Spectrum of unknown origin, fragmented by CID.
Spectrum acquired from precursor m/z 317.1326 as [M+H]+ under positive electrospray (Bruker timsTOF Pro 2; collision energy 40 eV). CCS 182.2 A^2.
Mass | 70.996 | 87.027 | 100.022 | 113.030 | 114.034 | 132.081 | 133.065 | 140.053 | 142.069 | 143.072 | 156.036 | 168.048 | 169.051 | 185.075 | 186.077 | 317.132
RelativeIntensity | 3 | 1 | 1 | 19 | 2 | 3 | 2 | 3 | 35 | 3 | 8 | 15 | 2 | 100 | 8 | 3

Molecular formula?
C17H20N2O2S
Structural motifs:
amide, alcohol, benzene ring, thiazole
Output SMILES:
n1c(CCC)sc(C(=O)NC2c3ccccc3CC2O)c1C
